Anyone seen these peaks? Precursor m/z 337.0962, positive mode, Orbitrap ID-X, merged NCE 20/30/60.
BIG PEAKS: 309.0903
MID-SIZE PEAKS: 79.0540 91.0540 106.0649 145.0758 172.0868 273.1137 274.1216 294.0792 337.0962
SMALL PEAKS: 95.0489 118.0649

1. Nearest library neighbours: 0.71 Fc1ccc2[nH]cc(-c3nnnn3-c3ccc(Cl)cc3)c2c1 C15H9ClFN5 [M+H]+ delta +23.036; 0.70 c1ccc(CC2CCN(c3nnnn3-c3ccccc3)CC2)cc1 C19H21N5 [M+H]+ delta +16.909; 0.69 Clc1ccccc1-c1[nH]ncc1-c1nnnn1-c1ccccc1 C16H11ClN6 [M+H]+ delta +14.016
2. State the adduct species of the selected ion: [M+H]+
3. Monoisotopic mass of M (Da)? 336.0890
4. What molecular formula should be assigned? C17H13ClN6
5. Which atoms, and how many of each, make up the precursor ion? C17H14ClN6+
6. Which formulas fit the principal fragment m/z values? 145.0758 C9H9N2+, 91.0540 C7H7+, 79.0540 C6H7+
7. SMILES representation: Cc1ccc(-n2nnnc2-c2cnn(-c3ccc(Cl)cc3)c2)cc1
8. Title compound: 5-[1-(4-chlorophenyl)-1H-pyrazol-4-yl]-1-(4-methylphenyl)-1H-tetraazole
